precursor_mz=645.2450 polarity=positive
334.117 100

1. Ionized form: [2M+Na]+
2. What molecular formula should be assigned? C17H17N3O3
3. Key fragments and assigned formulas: 334.117 C17H17N3NaO3+
4. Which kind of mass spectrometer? Bruker timsTOF Pro 2
5. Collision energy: stepped 20/40/60 eV
6. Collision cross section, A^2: 247.8
